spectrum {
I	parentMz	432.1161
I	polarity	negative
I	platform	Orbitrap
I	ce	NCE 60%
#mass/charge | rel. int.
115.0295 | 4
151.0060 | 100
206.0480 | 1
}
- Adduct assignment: [M-H]-
- Monoisotopic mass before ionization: 433.1229
- Based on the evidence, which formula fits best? C19H18ClF2N7O
- Deduced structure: O=C(Nc1c(F)cccc1F)N1CCN(Cc2nnnn2-c2ccc(Cl)cc2)CC1
